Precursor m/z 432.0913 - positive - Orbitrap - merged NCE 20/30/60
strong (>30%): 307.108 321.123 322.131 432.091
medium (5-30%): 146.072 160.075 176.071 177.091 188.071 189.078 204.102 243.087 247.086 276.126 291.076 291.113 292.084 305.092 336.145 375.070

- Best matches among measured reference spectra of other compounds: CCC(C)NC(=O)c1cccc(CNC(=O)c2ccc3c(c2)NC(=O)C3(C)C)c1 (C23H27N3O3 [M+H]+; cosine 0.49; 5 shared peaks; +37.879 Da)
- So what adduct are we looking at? [M+H]+
- Empirical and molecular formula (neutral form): C20H22BrN3O3
- Structural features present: methoxy, urea, benzene ring, aryl bromide
- Structure, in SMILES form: CNC(=O)N1N=C(c2ccc(Br)cc2)c2cc(OC)c(OC)cc2CC1C
